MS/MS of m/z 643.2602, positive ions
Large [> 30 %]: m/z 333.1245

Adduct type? [2M+Na]+
Elemental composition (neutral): C15H22N2O3S
Precursor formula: C30H44N4NaO6S2+
Annotated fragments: 333.1245 C15H22N2NaO3S+
Instrument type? Bruker timsTOF Pro 2
CE: 60 eV
Collision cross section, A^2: 258.4
